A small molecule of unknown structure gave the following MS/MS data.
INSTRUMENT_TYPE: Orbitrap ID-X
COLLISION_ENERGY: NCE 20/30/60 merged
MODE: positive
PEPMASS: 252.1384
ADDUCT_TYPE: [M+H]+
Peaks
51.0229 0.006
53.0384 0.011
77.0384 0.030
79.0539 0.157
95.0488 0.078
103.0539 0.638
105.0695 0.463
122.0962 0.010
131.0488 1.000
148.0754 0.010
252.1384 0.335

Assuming [M+H]+, what neutral mass results? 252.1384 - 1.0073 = 251.1311 Da.
Considering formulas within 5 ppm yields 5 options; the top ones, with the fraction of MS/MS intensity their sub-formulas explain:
C17H17NO +0.4 ppm, 100%
C7H15F2N7O +2.0 ppm, 99%
C14H18FNO2 -4.1 ppm, 100%
Parsimony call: C17H17NO (+0.4 ppm, RDBE 10) beats C14H18FNO2, which covers the fragments equally but needs more heteroatom kinds.
Fragment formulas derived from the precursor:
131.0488 C9H7O+, loss of C8H11N
105.0695 C8H9+, loss of C9H9NO
103.0539 C8H7+, loss of C9H11NO
79.0539 C6H7+, loss of C11H11NO
Interpreted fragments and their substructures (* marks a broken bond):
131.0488 *C(=O)C=Cc1ccccc1
105.0695 *CCc1ccccc1
103.0539 *C=Cc1ccccc1
Assigned: N-Phenethylcinnamamide / C17H17NO / O=C(C=Cc1ccccc1)NCCc1ccccc1
